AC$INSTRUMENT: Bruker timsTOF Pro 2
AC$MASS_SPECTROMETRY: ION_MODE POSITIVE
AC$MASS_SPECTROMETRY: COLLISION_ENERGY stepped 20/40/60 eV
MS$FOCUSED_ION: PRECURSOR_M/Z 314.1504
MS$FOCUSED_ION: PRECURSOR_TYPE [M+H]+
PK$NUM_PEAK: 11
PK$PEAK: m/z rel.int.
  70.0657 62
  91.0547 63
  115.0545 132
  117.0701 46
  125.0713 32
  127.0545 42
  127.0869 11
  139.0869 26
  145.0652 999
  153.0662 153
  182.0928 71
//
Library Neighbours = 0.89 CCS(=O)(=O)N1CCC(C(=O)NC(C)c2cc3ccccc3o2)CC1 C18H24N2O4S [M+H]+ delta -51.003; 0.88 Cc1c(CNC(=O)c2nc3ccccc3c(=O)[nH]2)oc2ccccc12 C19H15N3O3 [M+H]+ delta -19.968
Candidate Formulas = C17H19N3O3 (+1.5 ppm), C15H21F2N3S (+2.2 ppm), C11H21F2N3O5 (-5.8 ppm), C12H25FNO5P (-7.4 ppm); 34 CHNOPSFCl formulas within 10 ppm
Formula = C17H19N3O3
Fragments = 182.0928 C8H12N3O2+, 153.0662 C7H9N2O2+, 145.0652 C10H9O+, 115.0545 C9H7+, 91.0547 C7H7+
Smiles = Cc1c(CNC(=O)N2CC(=O)N(C3CC3)C2)oc2ccccc12
